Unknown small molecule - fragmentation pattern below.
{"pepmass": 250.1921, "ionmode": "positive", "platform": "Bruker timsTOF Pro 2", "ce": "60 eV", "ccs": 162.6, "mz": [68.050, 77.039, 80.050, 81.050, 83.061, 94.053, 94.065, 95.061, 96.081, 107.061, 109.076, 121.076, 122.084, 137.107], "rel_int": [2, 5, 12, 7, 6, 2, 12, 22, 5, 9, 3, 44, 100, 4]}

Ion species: [M+H]+
What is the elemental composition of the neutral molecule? C14H23N3O
Identify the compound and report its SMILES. CC(C)(C)c1n[nH]cc1CN1CC(O)C2(CC2)C1
